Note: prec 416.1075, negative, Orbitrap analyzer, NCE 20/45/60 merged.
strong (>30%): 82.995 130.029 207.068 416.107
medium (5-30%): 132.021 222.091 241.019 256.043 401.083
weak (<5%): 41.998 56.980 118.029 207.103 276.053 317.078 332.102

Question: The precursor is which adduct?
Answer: [M-H]-
Question: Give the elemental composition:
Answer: C23H19N3O3S
Question: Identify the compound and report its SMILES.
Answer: COc1ccc(-c2c(NC(=O)c3cccs3)n(-c3ccccc3)nc(C)c2=O)cc1
